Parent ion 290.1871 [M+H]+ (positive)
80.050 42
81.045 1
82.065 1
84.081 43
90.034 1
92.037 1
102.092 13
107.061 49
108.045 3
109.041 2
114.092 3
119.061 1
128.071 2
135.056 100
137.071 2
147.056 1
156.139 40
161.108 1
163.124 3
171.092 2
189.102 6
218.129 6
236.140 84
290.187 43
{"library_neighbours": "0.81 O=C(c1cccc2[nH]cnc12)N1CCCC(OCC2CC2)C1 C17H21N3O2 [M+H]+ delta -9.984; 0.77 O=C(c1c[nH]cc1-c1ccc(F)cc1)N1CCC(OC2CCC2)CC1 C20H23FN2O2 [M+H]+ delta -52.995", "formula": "C16H23N3O2", "precursor_ion": "C16H24N3O2+", "fragments": "236.140 C12H18N3O2+, 135.056 C7H7N2O+, 107.061 C6H7N2+", "diagnostic_ions": "84.081 = tetrahydropyridinium (piperidine type)", "groups": "amide; piperidine; pyrazole", "smiles": "O=C(c1c[nH]nc1C1CC1)N1CCCC(OCC2CC2)C1", "instrument": "Bruker timsTOF Pro 2", "collision_energy": "20/40/60 eV combined"}
